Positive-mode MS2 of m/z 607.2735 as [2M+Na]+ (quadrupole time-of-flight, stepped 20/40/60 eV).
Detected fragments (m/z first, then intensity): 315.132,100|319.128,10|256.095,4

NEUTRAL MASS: 292.1423
FORMULA: C15H20N2O4
FRAGMENTS: 315.132 C15H20N2NaO4+, 256.095 C13H15NNaO3+
GROUPS: amide; alcohol; piperidine; furan
SMILES: NC(=O)CC1(O)CCCN(C(=O)c2ccoc2C2CC2)C1
